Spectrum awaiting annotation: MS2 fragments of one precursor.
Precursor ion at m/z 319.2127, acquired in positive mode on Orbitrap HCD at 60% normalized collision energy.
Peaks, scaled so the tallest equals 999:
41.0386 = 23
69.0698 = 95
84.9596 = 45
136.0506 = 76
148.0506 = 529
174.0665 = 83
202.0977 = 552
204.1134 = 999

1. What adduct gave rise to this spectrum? [M+H]+
2. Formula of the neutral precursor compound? C17H26N4O2
3. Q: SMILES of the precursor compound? CCC1(O)CCN(C(=O)Nc2ccc(N3CCCCC3)nc2)C1
4. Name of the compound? 3-ethyl-3-hydroxy-N-[6-(piperidin-1-yl)pyridin-3-yl]pyrrolidine-1-carboxamide
